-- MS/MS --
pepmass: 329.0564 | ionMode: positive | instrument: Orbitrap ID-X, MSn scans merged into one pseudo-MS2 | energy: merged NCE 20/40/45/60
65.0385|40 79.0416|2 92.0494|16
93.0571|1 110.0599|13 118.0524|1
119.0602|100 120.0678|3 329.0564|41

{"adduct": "[M+H]+", "precursor_ion": "C14H12F3N2O2S+", "formula": "C14H11F3N2O2S", "rdbe": "9", "groups": "sulfonamide, benzene ring, pyridine, trifluoromethyl", "smiles": "O=S(=O)(c1ccc(C(F)(F)F)cc1)N1Cc2cccnc2C1"}
